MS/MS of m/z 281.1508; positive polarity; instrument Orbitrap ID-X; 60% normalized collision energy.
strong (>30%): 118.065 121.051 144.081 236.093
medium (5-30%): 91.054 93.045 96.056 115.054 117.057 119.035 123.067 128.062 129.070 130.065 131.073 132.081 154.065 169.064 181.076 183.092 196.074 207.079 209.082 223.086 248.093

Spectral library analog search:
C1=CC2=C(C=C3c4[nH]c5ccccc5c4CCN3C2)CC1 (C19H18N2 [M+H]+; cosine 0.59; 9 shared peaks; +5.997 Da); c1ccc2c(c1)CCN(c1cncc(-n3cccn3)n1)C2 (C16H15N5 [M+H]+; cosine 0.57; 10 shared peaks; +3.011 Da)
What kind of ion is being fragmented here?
[M+H]+
What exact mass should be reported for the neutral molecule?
280.1436
Formula:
C15H16N6
Assigned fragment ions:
236.093 C13H10N5+, 144.081 C10H10N+, 130.065 C9H8N+, 121.051 C5H5N4+, 119.035 C5H3N4+, 118.065 C8H8N+, 117.057 C8H7N+, 91.054 C7H7+
Name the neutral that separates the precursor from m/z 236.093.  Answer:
C2H7N
Write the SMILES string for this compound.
NCCC1CN(c2ncnc3[nH]ncc23)c2ccccc21
